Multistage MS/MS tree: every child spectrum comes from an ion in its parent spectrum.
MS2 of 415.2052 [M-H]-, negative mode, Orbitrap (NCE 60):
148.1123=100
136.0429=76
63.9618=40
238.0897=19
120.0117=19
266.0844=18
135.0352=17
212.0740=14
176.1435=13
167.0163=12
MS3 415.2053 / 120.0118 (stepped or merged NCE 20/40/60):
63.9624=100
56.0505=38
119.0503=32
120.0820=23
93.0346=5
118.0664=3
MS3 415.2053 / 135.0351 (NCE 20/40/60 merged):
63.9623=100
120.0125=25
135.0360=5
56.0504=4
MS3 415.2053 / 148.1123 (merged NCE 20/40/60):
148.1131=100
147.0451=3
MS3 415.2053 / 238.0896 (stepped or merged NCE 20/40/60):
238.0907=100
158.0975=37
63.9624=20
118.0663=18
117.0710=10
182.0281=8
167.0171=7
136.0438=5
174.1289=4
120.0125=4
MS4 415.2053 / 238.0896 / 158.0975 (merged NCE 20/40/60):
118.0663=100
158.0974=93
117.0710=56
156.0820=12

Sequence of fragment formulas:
C23H31N2O3S-, minus C20H25NO gives C3H6NO2S-
C23H31N2O3S-, minus C19H22NO gives C4H9NO2S-
C23H31N2O3S-, minus C13H17NO3S gives C10H14N-
C23H31N2O3S-, minus C11H15NO gives C12H16NO2S-, minus CH4O2S gives C11H12N-
{"formula": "C23H32N2O3S", "smiles": "CCc1cccc(CC)c1NC(=O)CCc1ccc(S(=O)(=O)NC(C)(C)C)cc1"}
